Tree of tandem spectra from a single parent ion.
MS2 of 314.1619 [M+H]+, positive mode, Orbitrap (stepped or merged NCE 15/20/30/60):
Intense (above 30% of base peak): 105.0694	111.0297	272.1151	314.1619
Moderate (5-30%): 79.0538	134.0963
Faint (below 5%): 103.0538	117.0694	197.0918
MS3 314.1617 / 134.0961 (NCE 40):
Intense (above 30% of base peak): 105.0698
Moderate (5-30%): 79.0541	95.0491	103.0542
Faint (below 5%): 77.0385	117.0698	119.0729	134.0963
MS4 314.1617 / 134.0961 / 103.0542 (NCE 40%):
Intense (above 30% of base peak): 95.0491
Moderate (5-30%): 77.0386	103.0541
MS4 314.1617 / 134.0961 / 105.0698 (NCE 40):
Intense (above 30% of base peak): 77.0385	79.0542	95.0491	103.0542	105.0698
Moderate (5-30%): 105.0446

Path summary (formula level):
C16H20N5O2+, minus C7H8N4O2 gives C9H12N+, minus CH5N gives C8H7+
C16H20N5O2+, minus C7H8N4O2 gives C9H12N+, minus CH3N gives C8H9+
FORMULA: C16H19N5O2
SMILES: CC(C)n1ncnc1N1C(=O)CN(CCc2ccccc2)C1=O
